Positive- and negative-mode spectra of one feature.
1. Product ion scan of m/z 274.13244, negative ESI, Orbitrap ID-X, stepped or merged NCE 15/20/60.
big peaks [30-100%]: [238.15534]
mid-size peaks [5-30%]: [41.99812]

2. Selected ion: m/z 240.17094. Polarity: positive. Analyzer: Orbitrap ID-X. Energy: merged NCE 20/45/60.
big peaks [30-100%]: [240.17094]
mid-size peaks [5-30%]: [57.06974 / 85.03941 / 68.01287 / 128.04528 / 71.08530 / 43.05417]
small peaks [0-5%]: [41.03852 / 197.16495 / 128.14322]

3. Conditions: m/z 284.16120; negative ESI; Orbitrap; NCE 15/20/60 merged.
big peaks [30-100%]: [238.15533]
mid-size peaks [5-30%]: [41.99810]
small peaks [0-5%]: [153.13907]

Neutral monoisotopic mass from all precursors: 239.1630 from 274.13244 as [M+Cl]-, 239.1637 from 240.17094 as [M+H]+, 239.1630 from 284.16120 as [M+HCOO]-.
1. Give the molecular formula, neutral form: C12H21N3O2
2. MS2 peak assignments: from the [M+H]+ precursor, 128.04528 C4H6N3O2+, 85.03941 C3H5N2O+, 71.08530 C5H11+, 57.06974 C4H9+, 43.05417 C3H7+
3. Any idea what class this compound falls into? Diazines / Pyrimidines and pyrimidine derivatives
4. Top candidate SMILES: CCCCCCCCNc1cc(=O)[nH]c(=O)[nH]1
